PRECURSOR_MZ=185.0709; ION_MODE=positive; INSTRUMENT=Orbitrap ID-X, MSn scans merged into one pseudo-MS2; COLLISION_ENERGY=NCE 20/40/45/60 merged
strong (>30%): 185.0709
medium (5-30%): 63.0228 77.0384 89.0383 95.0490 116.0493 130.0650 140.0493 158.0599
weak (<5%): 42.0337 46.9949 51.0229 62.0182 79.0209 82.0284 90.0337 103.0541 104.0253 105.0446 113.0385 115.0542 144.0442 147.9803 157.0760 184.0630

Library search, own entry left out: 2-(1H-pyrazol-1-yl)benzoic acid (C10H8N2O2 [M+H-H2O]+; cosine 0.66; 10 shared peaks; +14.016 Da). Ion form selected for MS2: [M+H-H2O]+. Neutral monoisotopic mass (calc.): 202.0742. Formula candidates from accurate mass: C11H10N2O2 (-0.2 ppm), C8H14ClF3 (+2.8 ppm), C6H11ClN6 (+4.0 ppm); 4 CHNOPSFCl formulas within 5 ppm. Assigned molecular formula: C11H10N2O2. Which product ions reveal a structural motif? 77.0384 = phenyl. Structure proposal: Cc1ccn(-c2ccccc2C(=O)O)n1.
